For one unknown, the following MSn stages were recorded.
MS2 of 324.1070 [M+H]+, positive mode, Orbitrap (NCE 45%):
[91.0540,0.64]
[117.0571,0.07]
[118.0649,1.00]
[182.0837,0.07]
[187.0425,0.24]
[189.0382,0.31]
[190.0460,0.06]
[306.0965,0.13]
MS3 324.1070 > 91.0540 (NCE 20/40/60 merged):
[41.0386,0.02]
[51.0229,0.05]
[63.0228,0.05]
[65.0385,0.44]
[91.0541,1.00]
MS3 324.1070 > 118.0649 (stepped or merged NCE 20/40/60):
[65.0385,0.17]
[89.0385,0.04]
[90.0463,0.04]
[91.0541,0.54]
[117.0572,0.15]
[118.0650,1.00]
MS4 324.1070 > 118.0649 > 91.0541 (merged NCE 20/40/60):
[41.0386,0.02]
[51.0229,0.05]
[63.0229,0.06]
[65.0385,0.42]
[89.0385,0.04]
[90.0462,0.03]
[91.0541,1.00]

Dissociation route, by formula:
C14H13F3N5O+ -(C7H6F3N5O)-> C7H7+
C14H13F3N5O+ -(C6H5F3N4O)-> C8H8N+ -(CHN)-> C7H7+
- Give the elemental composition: C14H12F3N5O
- Can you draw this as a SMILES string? OC(CNc1ccc2nnc(C(F)(F)F)n2n1)c1ccccc1
- Name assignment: 1-phenyl-2-{[3-(trifluoromethyl)-[1,2,4]triazolo[4,3-b]pyridazin-6-yl]amino}ethan-1-ol
